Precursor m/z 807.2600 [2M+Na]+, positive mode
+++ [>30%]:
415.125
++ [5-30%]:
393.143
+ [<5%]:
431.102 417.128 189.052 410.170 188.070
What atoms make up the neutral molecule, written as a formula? C20H19F3N2O3
In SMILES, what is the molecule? O=C(NCc1ccc(OCC(F)(F)F)cc1)c1cccc(N2CCCC2=O)c1
Which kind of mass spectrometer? Bruker timsTOF Pro 2
Which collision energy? 20/40/60 eV combined
CCS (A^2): 270.8
